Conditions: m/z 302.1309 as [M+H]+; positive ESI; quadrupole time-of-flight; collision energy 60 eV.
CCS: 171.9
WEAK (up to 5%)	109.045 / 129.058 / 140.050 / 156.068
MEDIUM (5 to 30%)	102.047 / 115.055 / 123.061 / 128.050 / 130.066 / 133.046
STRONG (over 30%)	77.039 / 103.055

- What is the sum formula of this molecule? C16H16FN3O2
- What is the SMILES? CCCc1nc(-c2noc(C(F)Cc3ccccc3)n2)co1
